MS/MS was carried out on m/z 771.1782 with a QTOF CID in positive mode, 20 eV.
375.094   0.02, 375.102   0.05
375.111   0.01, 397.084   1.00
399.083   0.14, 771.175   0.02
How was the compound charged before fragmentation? [2M+Na]+
Predicted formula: C18H18N2O5S
Equivalents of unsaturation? 11
